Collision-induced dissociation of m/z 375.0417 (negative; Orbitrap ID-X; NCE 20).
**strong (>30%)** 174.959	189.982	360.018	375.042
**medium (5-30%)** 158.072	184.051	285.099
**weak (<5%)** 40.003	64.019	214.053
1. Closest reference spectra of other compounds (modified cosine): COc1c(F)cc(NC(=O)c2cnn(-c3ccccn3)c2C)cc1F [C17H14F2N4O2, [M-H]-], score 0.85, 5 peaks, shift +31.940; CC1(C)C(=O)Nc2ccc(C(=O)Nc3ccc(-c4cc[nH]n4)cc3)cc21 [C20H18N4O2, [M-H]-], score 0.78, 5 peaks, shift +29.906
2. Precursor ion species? [M-H]-
3. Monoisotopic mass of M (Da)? 376.0494
4. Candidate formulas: C17H14Cl2N4O2 (-1.1 ppm), C14H10FN6O4P (+1.2 ppm), C17H10F2N2O6 (-4.6 ppm); 91 CHNOPSFCl formulas within 5 ppm
5. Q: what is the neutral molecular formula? C17H14Cl2N4O2
6. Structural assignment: c1ccnc(-n2ncc(C(=O)Nc3cc(Cl)c(OC)c(Cl)c3)c2C)c1
7. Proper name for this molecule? N-(3,5-dichloro-4-methoxyphenyl)-5-methyl-1-(pyridin-2-yl)-1H-pyrazole-4-carboxamide
